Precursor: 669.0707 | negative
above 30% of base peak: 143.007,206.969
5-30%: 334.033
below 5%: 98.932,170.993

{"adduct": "[2M-H]-", "neutral_mass": "335.0394", "formula": "C13H15ClFNO4S", "fragments": "143.007 C7H5ClF-", "rdbe": "6", "name": "1-(2-chloro-4-fluoro-5-methylbenzenesulfonyl)piperidine-2-carboxylic acid", "smiles": "Cc1cc(S(=O)(=O)N2CCCCC2C(=O)O)c(Cl)cc1F", "instrument": "Bruker timsTOF Pro 2", "collision_energy": "60 eV", "ccs": "231.8"}
